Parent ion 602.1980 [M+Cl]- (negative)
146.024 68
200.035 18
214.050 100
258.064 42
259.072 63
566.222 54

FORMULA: C32H30FN5O4
PRECURSOR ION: C32H30ClFN5O4-
SMILES: N#Cc1ccc(N2CCN(Cc3ccc(COc4cccc5c4CN(C4CCC(=O)NC4=O)C5=O)cc3)CC2)c(F)c1
NAME: Mezigdomide
INSTRUMENT: Orbitrap ID-X
COLLISION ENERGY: stepped or merged NCE 15/20/60
